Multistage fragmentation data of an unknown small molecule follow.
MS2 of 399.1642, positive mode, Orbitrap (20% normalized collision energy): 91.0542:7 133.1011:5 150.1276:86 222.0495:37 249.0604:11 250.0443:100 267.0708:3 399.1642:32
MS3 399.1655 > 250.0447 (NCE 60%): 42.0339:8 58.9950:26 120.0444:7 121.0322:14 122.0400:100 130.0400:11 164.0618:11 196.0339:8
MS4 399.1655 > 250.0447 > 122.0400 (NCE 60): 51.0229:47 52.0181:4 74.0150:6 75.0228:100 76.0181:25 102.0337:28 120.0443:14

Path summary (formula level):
C21H24FN4OS+ -(C10H15N)-> C11H9FN3OS+
Adduct	[M+H]+
Formula	C21H23FN4OS
Smiles	CC(CCc1ccccc1)NC(=O)C(C)Sc1n[nH]c(-c2ccccc2F)n1
